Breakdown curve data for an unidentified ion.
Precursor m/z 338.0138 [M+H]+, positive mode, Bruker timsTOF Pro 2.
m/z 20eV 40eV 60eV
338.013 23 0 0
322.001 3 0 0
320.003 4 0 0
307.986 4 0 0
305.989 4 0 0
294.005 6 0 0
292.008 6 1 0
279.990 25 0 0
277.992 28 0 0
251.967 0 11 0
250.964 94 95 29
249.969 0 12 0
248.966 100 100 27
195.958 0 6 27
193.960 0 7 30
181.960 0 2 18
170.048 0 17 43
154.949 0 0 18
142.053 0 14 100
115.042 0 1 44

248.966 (C10H6BrN2O+) dominates at low energy and 142.053 (C9H6N2+) at high energy.
1. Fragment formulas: 277.992 C11H9BrN3O+; 248.966 C10H6BrN2O+; 170.048 C10H6N2O+; 154.949 C6H4Br+; 142.053 C9H6N2+
2. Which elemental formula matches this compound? C13H12BrN3O3
3. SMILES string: O=C(CNC(=O)c1cn(-c2ccc(Br)cc2)cn1)OC
